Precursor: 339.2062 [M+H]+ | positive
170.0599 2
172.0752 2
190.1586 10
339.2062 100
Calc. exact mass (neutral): 338.1994. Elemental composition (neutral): C21H26N2O2. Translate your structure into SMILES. C1CC(c2ccc(CC)cc2)CN(C(=O)CCc2ccc(=O)[nH]c2)C1. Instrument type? Orbitrap ID-X. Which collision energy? 20% (normalized).
